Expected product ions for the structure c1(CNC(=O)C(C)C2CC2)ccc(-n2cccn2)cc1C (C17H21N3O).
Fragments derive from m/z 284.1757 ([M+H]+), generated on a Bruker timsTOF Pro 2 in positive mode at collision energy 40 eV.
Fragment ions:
MZ	Relative intensity
103.0549	0.04
115.0551	0.03
117.0708	0.03
127.0550	0.03
128.0627	0.11
144.0812	0.07
156.0689	0.06
159.0923	0.09
171.0926	1.00
CCS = 177.5
